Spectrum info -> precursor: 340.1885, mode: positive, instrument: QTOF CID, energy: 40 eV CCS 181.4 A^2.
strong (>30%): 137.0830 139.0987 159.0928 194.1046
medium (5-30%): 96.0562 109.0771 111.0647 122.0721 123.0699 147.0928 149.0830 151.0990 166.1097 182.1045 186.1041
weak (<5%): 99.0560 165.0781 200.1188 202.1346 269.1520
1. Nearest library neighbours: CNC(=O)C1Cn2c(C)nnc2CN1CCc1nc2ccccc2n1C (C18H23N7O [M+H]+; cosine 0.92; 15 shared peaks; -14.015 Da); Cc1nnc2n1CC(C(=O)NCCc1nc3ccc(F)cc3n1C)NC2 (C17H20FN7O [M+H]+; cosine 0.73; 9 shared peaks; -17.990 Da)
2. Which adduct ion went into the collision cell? [M+H]+
3. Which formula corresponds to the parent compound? C17H21N7O
4. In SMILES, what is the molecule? Cc1nnc2n1CC(C(N)=O)N(CCc1nc3ccccc3n1C)C2
